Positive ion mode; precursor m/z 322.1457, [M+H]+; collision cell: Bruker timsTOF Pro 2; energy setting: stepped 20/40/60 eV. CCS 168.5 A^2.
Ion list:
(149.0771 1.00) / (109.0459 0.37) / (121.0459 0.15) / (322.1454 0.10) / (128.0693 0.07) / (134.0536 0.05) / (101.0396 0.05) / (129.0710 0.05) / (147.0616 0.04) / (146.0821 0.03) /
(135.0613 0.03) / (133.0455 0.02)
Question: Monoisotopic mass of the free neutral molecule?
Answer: 321.1376
Question: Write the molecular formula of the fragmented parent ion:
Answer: C17H21FNO4+
Question: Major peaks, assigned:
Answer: 149.0771 C10H10F+, 121.0459 C8H6F+, 109.0459 C7H6F+
Question: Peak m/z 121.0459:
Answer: C8H6F+
Question: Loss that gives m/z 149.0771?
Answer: C7H11NO4
Question: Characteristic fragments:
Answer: 109.0459 = fluorobenzyl
Question: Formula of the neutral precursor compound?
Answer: C17H20FNO4
Question: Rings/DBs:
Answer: 8
Question: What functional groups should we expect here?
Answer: carboxylic acid, amide, benzene ring, morpholine, aryl fluoride
Question: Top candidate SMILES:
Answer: O=C(O)CC1CN(C(=O)C2(c3cccc(F)c3)CCC2)CCO1
